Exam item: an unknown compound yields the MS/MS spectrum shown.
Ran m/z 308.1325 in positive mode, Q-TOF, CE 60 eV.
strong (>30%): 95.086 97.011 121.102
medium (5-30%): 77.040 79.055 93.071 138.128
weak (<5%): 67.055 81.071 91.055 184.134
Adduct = [M+H]+
Neutral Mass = 307.1242
Precursor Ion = C16H22NO3S+
Fragments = 138.128 C9H16N+, 121.102 C9H13+, 97.011 C5H5S+, 95.086 C7H11+, 93.071 C7H9+, 91.055 C7H7+, 79.055 C6H7+, 77.040 C6H5+
Formula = C16H21NO3S
Rdbe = 7
Groups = carboxylic acid; amide; piperidine; thiophene
Smiles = O=C(O)C1CCC2CCCCC2N1C(=O)Cc1ccsc1
